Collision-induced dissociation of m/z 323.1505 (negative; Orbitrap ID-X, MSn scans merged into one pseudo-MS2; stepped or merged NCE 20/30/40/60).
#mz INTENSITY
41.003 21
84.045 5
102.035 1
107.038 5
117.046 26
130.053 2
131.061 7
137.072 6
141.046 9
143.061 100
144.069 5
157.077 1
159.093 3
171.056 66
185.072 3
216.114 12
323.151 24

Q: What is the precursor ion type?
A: [M-H]-
Q: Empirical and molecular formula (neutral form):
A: C18H20N4O2
Q: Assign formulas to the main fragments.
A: 216.114 C12H14N3O-, 171.056 C10H7N2O-, 143.061 C9H7N2-, 141.046 C9H5N2-, 137.072 C7H9N2O-, 131.061 C8H7N2-, 117.046 C7H5N2-, 41.003 C2HO-
Q: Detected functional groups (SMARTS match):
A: amide, methoxy, benzene ring, pyridine, imidazole
Q: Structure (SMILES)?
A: COc1ncccc1CN(C)C(=O)CCc1nc2ccccc2[nH]1
Q: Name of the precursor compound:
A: 3-(1H-1,3-BENZODIAZOL-2-YL)-N-[(2-METHOXYPYRIDIN-3-YL)METHYL]-N-METHYLPROPANAMIDE
